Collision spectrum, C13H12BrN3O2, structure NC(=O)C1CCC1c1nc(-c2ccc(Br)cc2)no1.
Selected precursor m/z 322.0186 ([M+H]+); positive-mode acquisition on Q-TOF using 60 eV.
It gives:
> 154.949 / 1000 C6H4Br+
> 197.072 / 579 C12H9N2O+
> 169.076 / 411 C11H9N2+
> 98.061 / 341 C5H8NO+
> 81.034 / 289 C5H5O+
> 116.035 / 175
> 94.042 / 153 C4H4N3+
> 169.043 / 123
> 222.953 / 94
> 76.031 / 94 C6H4+
> 80.050 / 77 C5H6N+
> 194.955 / 77 C7H4BrN2+
> 156.068 / 77 C10H8N2+
> 76.027 / 63
> 70.067 / 61 C4H8N+
> 196.088 / 53 C12H10N3+
CCS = 164.4
